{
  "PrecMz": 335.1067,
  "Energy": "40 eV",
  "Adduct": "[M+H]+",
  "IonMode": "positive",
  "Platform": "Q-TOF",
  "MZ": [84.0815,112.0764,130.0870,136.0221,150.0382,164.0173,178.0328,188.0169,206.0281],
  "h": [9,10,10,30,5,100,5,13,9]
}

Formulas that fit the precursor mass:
C14H12F2N6O2 (+1.3 ppm), C16H18N2O4S (+2.1 ppm), C15H20ClFO5 (+3.3 ppm), C14H20FO6P (+3.8 ppm), C16H18F4OS (-6.1 ppm); 88 CHNOPSFCl formulas within 10 ppm
Molecular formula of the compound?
C16H18N2O4S
Tentative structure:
CC1(C(=O)O)CCN(C(=O)CC2Sc3ccccc3NC2=O)C1
